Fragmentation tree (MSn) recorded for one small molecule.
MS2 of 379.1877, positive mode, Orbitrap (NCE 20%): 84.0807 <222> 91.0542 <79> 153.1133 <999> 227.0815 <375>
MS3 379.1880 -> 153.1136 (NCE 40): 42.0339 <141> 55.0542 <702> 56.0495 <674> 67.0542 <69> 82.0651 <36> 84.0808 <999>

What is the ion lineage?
C20H23N6O2+ -(C13H10N2O2)-> C7H13N4+
ADDUCT: [M+H]+
FORMULA: C20H22N6O2
SMILES: O=C(Nc1cccn(Cc2ccccc2)c1=O)N1CCC(n2ccnn2)CC1
